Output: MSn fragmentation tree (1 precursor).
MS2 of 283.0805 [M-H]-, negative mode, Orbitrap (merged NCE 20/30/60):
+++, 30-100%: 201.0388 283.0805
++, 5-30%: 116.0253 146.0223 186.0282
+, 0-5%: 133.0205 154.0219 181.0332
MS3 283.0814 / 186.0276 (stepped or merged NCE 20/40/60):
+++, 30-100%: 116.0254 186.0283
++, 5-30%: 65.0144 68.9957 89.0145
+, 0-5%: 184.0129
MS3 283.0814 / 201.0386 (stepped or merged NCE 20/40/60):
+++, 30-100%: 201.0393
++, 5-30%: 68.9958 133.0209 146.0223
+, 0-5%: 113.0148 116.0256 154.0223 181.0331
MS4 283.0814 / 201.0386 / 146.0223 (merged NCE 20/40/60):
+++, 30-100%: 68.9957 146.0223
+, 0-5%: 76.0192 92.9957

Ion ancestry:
C12H10F3N4O-, minus C5H7NO gives C7H3F3N3-
C12H10F3N4O-, minus C5H6O gives C7H4F3N4-, minus CHN3 gives C6H3F3N-
{"formula": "C12H11F3N4O", "smiles": "CC1CC1C(=O)Nc1n[nH]c2nc(C(F)(F)F)ccc12"}
